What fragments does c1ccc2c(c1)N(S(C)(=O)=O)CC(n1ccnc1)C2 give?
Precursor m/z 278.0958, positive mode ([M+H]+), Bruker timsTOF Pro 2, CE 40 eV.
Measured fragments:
m/z & 相対強度 \\
103.0543 & 3 \\
130.0656 & 100 \\
132.0812 & 18 \\
169.0767 & 16 \\
Ion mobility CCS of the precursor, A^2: 155.0
